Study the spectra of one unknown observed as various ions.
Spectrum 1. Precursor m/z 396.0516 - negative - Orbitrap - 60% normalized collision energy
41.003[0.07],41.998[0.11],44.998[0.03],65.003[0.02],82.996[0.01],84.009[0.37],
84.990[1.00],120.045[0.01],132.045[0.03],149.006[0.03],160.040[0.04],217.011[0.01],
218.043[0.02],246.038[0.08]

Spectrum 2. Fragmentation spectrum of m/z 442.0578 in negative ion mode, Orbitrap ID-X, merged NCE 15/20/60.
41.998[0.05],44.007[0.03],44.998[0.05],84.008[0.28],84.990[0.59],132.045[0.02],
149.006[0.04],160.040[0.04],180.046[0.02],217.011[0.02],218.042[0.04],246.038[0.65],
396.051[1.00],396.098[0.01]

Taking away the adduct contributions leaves 397.0589 from 396.0516 as [M-H]-, 397.0596 from 442.0578 as [M+HCOO]-.
FORMULA: C18H14F3NO4S
FRAGMENTS: from the [M+HCOO]- precursor, 396.051 C18H13F3NO4S-, 246.038 C13H6F2NO2-, 84.990 CF3O-, 84.008 C3H2NO2-, 41.998 CNO-
SMILES: O=C(NCC(O)c1ccc(-c2cccs2)o1)c1ccc(OC(F)(F)F)cc1
